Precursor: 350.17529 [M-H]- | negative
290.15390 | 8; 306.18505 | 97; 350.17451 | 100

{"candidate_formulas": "C17H25F4NO2 (+1.2 ppm), C17H34ClNS2 (+1.3 ppm), C15H22FN7O2 (+1.9 ppm), C22H25NO3 (-2.5 ppm), C12H26ClF4N5 (+3.6 ppm); 21 CHNOPSFCl formulas within 5 ppm", "formula": "C22H25NO3", "precursor_ion": "C22H24NO3-", "fragments": "306.18505 C21H24NO-, 290.15390 C20H20NO-", "class": "Benzenoids / Tetralins", "groups": "carboxylic acid; amide; benzene ring", "smiles": "CC1(C)CCC(C)(C)c2cc(NC(=O)c3ccc(C(=O)O)cc3)ccc21", "name": "Tamibarotene", "instrument": "Orbitrap ID-X", "collision_energy": "merged NCE 20/30/60"}
